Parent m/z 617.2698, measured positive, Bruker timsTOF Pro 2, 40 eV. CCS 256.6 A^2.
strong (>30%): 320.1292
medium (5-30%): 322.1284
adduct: [2M+Na]+
formula: C15H23NO3S
fragments: 320.1292 C15H23NNaO3S+
rdbe: 5
